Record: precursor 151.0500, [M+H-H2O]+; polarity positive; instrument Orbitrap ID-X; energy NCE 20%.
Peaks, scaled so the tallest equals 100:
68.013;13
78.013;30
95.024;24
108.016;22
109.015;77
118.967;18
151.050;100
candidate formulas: C5H10F2N2S (+0.1 ppm), C7H8N2O3 (-1.2 ppm)
formula: C7H8N2O3
fragments: 95.024 C4H3N2O+
rdbe: 5
smiles: O=C(O)c1cc2n(n1)CCCO2
